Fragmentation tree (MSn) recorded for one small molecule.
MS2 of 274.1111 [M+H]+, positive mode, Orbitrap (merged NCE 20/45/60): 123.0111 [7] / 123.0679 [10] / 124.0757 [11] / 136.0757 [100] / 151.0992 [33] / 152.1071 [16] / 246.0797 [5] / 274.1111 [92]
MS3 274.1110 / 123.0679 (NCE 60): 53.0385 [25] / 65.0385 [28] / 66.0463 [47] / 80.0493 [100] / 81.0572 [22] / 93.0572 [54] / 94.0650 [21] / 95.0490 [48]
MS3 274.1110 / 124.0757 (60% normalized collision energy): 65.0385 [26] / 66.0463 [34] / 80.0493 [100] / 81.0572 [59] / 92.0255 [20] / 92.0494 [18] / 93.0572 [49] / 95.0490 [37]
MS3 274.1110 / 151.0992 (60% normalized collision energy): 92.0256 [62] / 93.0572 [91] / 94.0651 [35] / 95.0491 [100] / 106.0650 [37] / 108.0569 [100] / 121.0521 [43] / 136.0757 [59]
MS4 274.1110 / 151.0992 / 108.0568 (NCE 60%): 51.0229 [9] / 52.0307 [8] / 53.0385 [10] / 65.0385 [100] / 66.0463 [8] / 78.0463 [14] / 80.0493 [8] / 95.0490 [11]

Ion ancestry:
C12H20NO4S+, minus C5H11O3S gives C7H9NO+
C12H20NO4S+, minus C5H10O3S gives C7H10NO+
C12H20NO4S+, minus C3H7O3S gives C9H13NO+, minus C2H5N gives C7H8O+
Q: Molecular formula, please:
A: C12H19NO4S
Q: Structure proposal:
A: CCN(CCCS(=O)(=O)O)c1cccc(OC)c1
